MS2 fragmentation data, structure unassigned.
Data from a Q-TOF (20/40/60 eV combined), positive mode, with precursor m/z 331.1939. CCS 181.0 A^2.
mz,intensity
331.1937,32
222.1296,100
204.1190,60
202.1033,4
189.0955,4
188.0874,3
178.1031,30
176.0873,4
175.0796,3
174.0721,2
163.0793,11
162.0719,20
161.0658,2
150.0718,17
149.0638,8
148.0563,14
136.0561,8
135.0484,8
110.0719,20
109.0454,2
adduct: [M+H]+
formula: C18H23FN4O
groups: alcohol, aniline nitrogen, benzene ring, piperidine, pyrimidine, aryl fluoride
smiles: Cc1nccc(NC(C)c2cc(F)ccc2N2CCC(O)CC2)n1
